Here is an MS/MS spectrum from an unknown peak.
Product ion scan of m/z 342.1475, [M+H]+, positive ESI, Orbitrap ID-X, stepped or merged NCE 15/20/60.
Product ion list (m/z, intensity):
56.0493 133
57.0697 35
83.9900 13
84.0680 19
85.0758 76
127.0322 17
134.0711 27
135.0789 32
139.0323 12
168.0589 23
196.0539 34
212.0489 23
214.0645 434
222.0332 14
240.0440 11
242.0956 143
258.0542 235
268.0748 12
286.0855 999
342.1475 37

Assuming [M+H]+, what neutral mass results? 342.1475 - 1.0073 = 341.1402 Da.
Exam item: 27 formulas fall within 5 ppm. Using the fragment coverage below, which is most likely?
C15H23N3O4S -2.1 ppm, 100%
C13H17F2N7O2 -2.8 ppm, 95%
C14H21FN5O2P -4.3 ppm, 96%
Peak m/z 196.0539 is consistent with C8H10N3OS+, a subformula of C15H23N3O4S but not of C14H21FN5O2P.
Best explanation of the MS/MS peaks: C15H23N3O4S (-2.1 ppm, RDBE 6).
Taking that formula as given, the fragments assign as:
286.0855 C11H16N3O4S+, loss of butene (C4H8)
258.0542 C9H12N3O4S+, loss of C6H12
242.0956 C10H16N3O2S+, loss of a Boc group, as isobutene + CO2 (C5H8O2)
214.0645 C8H12N3O2S+, loss of C7H12O2
56.0493 C3H6N+, loss of C12H18N2O4S
Solution: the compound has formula C15H23N3O4S and SMILES CCOC(=O)c1csc(N2CCN(C(=O)OC(C)(C)C)CC2)n1.
